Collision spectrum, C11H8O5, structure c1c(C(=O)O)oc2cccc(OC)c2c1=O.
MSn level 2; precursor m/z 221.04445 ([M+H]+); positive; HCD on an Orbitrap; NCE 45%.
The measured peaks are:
idx;m/z;I(rel);Annotation
1;221.04451;8;C11H9O5+
2;206.02098;100;C10H6O5+
3;178.02620;20;C9H6O4+
4;162.03116;8;C9H6O3+
5;134.03624;4;C8H6O2+
